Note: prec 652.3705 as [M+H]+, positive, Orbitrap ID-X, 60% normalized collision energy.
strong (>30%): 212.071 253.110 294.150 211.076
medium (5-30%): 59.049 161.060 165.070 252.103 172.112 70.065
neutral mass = 651.3619
formula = C34H53NO11
fragments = 294.150 C19H20NO2+, 253.110 C16H15NO2+, 252.103 C16H14NO2+, 212.071 C13H10NO2+, 211.076 C14H11O2+, 161.060 C10H9O2+, 70.065 C4H8N+, 59.049 C3H7O+
name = Naloxegol
smiles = C=CCN1CCC23c4c5ccc(O)c4OC2C(OCCOCCOCCOCCOCCOCCOCCOC)CCC3(O)C1C5
